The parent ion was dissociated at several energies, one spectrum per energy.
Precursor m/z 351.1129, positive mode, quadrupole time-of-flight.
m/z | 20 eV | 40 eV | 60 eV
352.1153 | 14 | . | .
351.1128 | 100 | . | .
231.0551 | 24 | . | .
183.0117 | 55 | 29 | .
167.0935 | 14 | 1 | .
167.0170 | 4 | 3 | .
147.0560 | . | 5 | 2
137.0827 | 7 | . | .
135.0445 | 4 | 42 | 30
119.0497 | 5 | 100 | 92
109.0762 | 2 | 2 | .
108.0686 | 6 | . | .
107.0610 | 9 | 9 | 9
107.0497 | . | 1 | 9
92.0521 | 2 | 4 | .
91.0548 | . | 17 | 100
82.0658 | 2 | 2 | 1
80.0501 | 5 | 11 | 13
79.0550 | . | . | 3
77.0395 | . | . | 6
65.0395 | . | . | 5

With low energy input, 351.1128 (C15H19N4O4S+) is the prominent product ion; with high energy input, 91.0548 (C7H7+) is.
1. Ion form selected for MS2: [M+H]+
2. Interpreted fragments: 183.0117 C8H7O3S+, 167.0935 C7H11N4O+, 119.0497 C8H7O+, 91.0548 C7H7+, 80.0501 C5H6N+
3. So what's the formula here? C15H18N4O4S
4. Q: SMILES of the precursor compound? COC1CN(S(=O)(=O)c2ccc3c(c2)CCO3)CC1c1c[nH]nn1
